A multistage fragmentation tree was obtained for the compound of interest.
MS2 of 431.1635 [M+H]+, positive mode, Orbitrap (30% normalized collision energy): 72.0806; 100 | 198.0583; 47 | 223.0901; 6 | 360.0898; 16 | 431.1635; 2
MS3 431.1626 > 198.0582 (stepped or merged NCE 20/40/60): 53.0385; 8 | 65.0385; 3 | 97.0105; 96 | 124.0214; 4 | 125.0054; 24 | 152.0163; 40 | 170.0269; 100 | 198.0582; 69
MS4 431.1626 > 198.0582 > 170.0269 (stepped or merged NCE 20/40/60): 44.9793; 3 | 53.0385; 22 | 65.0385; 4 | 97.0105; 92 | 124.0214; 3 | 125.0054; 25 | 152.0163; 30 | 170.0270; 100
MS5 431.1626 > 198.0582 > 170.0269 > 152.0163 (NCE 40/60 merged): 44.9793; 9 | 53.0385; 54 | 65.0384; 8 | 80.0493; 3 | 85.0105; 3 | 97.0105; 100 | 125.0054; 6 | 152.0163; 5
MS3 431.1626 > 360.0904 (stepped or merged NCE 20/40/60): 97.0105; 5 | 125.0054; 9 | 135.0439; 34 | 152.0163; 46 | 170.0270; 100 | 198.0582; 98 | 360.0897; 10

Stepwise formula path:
C22H27N2O5S+ -(C13H15NO3)-> C9H12NO2S+ -(C2H4)-> C7H8NO2S+ -(H2O)-> C7H6NOS+
C22H27N2O5S+ -(C4H9N)-> C18H18NO5S+
Formula: C22H26N2O5S
Smiles: C(C)(C)N1CCc2c(sc(NC(=O)Cc3ccc4c(c3)OCO4)c2C(=O)OCC)C1
